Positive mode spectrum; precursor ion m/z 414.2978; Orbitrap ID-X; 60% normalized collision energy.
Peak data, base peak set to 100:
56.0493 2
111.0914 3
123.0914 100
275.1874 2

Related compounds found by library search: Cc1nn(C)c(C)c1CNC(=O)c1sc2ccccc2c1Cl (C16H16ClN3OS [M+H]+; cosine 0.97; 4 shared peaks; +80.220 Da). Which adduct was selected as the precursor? [M+H]+. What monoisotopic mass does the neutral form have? 413.2903. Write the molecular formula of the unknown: C22H35N7O. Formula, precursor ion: C22H36N7O+. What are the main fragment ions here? 123.0914 C7H11N2+; 111.0914 C6H11N2+. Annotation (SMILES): CCCNc1cc(N2CCC(CCC(=O)NCc3c(C)nn(C)c3C)CC2)ncn1.
